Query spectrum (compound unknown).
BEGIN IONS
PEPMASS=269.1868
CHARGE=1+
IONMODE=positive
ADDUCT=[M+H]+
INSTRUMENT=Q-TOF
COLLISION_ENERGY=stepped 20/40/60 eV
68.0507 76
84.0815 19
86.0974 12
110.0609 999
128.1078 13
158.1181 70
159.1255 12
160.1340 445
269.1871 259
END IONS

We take [M+H]+, so the intact neutral weighs 269.1868 - 1.0073 = 268.1795 Da.
Entry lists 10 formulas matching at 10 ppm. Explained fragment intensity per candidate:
C7H24N8OS +0.5 ppm, 3%
C11H25FN2O4 -1.2 ppm, 28%
C14H24N2O3 +3.1 ppm, 95%
C8H25N6O2P +6.9 ppm, 35%
C7H21FN8O2 +8.8 ppm, 3%
Consensus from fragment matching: C14H24N2O3 (+3.1 ppm error, RDBE 4).
Annotated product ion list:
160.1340 C8H18NO2+, loss of C6H7NO
158.1181 C8H16NO2+, loss of C6H9NO
110.0609 C6H8NO+, loss of C8H17NO2
68.0507 C4H6N+, loss of C10H19NO3
Final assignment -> 4-[(3,5-dimethyl-1,2-oxazol-4-yl)methyl]-6-(methoxymethyl)-2,2-dimethylmorpholine, C14H24N2O3, COCC1CN(Cc2c(C)noc2C)CC(C)(C)O1
